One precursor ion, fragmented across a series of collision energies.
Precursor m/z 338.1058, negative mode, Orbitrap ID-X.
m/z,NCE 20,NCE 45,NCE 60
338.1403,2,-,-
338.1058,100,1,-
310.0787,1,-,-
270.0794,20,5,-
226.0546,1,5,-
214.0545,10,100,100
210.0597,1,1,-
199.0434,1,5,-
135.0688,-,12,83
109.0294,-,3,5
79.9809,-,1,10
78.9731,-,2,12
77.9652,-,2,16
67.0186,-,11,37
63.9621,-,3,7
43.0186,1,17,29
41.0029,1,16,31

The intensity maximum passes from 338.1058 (C16H20NO5S-) at low energy to 214.0545 (C9H12NO3S-) at high energy.
Q: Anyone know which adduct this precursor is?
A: [M-H]-
Q: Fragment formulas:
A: 270.0794 C12H16NO4S-; 214.0545 C9H12NO3S-; 79.9809 H2NO2S-; 78.9731 HNO2S-; 77.9652 NO2S-; 67.0186 C4H3O-; 43.0186 C2H3O-; 41.0029 C2HO-
Q: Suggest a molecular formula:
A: C16H21NO5S
Q: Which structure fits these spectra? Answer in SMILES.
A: COc1cc(C)c(C)cc1S(=O)(=O)NCCC(O)c1ccco1
